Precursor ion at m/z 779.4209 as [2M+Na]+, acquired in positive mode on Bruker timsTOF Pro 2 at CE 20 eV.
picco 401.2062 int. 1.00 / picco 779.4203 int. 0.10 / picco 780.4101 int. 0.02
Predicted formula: C21H26N6O. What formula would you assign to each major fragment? 401.2062 C21H26N6NaO+.
